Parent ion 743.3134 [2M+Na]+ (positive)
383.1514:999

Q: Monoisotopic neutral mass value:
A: 360.1620
Q: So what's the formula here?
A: C18H24N4O2S
Q: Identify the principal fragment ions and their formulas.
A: 383.1514 C18H24N4NaO2S+
Q: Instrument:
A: Bruker timsTOF Pro 2
Q: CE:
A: stepped 20/40/60 eV
Q: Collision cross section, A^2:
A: 278.4
